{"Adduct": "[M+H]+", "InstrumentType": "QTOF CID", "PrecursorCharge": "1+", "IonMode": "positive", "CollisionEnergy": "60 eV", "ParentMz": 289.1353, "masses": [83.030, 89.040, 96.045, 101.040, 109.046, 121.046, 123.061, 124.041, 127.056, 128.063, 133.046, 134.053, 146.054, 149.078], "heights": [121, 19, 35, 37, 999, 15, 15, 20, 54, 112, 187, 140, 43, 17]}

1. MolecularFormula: C16H17FN2O2
2. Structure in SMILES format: CCc1nc(C(=O)NC2CC(c3ccccc3F)C2)co1
3. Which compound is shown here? 2-ethyl-N-[(1r,3r)-3-(2-fluorophenyl)cyclobutyl]-1,3-oxazole-4-carboxamide
